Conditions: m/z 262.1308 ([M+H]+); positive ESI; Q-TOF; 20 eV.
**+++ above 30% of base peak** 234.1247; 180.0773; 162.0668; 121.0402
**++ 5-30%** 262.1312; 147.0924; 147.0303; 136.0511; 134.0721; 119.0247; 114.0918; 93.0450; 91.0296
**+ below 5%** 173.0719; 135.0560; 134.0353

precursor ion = C12H16N5O2+
formula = C12H15N5O2
smiles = CC1CCOCCN1C(=O)c1cccn2nnnc12
name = 5-methyl-4-{[1,2,3,4]tetrazolo[1,5-a]pyridine-8-carbonyl}-1,4-oxazepane
